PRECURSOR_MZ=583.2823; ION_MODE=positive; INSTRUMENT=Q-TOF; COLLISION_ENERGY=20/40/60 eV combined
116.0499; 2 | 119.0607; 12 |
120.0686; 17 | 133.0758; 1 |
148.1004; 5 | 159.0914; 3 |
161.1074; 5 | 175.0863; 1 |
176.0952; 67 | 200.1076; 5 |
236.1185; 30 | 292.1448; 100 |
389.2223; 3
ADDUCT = [2M+H]+
FORMULA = C18H17N3O
SMILES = CC1CN(Cc2cccc(C#N)c2)c2ccccc2NC1=O
